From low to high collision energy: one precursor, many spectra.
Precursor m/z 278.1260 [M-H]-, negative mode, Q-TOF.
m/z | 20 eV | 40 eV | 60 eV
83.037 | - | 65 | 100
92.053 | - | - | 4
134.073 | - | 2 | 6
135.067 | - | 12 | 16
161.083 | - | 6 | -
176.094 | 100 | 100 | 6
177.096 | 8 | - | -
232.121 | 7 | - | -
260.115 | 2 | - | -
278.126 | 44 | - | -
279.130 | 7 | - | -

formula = C12H17N5O3
smiles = CCCc1cc(NCC(C)(O)C(=O)O)n2ncnc2n1
